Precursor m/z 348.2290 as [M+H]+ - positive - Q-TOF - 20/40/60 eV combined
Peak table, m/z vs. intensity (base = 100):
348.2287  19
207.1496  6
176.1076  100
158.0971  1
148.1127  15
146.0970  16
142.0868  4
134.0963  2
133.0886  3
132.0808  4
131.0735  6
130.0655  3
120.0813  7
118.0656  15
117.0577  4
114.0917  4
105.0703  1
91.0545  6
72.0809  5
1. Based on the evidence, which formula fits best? C19H29N3O3
2. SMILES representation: CC(=O)NC(C(=O)N(C)Cc1ccccc1N1CCOCC1)C(C)C
